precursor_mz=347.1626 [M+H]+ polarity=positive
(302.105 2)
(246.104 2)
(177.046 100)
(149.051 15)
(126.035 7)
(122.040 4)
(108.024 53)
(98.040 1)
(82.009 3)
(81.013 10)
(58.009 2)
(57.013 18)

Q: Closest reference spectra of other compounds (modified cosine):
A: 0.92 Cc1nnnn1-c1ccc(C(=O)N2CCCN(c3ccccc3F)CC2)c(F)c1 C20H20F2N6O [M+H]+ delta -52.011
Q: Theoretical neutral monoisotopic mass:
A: 346.1554
Q: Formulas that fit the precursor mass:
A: C16H19FN6O2 (-0.1 ppm), C9H27N6O4PS (+0.3 ppm), C12H28Cl2N4O3 (+4.3 ppm); 35 CHNOPSFCl formulas within 5 ppm
Q: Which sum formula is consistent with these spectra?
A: C16H19FN6O2
Q: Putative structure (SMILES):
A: Cc1nnnn1-c1ccc(C(=O)N2CCCC2C(=O)N(C)C)c(F)c1
Q: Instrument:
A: Orbitrap ID-X, MSn scans merged into one pseudo-MS2
Q: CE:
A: NCE 15/20/40/60 merged
